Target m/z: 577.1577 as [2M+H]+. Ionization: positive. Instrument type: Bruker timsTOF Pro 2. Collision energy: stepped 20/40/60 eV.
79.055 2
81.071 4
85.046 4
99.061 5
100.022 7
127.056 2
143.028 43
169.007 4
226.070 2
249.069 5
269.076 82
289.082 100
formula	C12H14F2N2O2S
fragments	249.069 C12H13N2O2S+; 143.028 C5H7N2OS+; 100.022 C4H6NS+; 99.061 C6H8F+; 81.071 C6H9+
groups	amide, thiophene
smiles	NC(=O)c1cc(NC(=O)CC2CCCC2(F)F)cs1
